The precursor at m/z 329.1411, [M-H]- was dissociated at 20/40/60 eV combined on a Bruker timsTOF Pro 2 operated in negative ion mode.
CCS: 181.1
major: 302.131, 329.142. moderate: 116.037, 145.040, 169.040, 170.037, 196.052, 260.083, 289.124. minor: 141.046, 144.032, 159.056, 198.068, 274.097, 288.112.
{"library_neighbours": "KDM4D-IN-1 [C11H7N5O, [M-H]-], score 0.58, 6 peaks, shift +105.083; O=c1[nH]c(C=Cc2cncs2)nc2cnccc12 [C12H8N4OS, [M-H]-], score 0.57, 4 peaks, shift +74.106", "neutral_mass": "330.1481", "candidate_formulas": "C9H23FN6O4S (-0.5 ppm), C20H18N4O (+1.0 ppm), C17H19FN4O2 (-2.5 ppm), C12H22F4N4S (-5.3 ppm); 49 CHNOPSFCl formulas within 10 ppm", "formula": "C20H18N4O", "fragments": "302.131 C19H16N3O-; 289.124 C18H15N3O-; 260.083 C16H10N3O-; 196.052 C11H6N3O-; 170.037 C9H4N3O-; 169.040 C10H5N2O-; 145.040 C8H5N2O-; 116.037 C7H4N2-", "smiles": "N#CCn1c(CN2CCCc3ccccc32)nc2ccccc2c1=O"}
